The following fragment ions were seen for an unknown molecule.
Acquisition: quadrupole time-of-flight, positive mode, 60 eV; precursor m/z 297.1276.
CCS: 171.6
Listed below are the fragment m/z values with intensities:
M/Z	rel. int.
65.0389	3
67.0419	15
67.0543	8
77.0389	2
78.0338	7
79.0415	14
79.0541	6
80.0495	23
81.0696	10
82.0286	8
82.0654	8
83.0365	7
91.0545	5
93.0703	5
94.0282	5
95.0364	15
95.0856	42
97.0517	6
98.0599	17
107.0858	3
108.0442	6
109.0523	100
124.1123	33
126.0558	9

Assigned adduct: [M+H]+. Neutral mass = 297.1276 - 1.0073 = 296.1203 Da.
Formula: C14H20N2O3S, +2.9 ppm, RDBE 6 (one of 32 candidates at 10 ppm).
Explained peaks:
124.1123 C8H14N+, loss of C6H7NO3S
109.0523 C6H7NO+, loss of C8H14NO2S
95.0856 C7H11+, loss of C7H10N2O3S
95.0364 C5H5NO+, loss of C9H16NO2S
80.0495 C5H6N+, loss of C9H15NO3S
79.0415 C5H5N+, loss of C9H16NO3S
67.0419 C4H5N+, loss of C10H16NO3S
Give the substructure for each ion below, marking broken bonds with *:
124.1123 *N1CC2CCCCC2C1
109.0523 *c1cncc(OC)c1
95.0364 *Oc1cncc(*)c1
80.0495 *c1cncc(*)c1
Formula C14H20N2O3S - structure COc1cncc(S(=O)(=O)N2CC3CCCCC3C2)c1.
